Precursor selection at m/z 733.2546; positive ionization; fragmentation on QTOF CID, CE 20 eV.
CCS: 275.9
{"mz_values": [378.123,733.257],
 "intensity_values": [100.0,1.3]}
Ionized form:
[2M+Na]+
Theoretical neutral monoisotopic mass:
355.1321
Provide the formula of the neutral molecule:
C22H17N3O2
